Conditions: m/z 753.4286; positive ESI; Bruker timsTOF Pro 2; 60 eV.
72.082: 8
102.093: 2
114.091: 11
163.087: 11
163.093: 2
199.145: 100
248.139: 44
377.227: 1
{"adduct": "[2M+H]+", "formula": "C19H28N4O4", "rdbe": "8", "groups": "amide, tertiary amine, benzene ring, morpholine", "smiles": "CCN(CC(=O)Nc1ccc(NC(C)=O)cc1)CC(=O)N1CCOC(C)C1"}
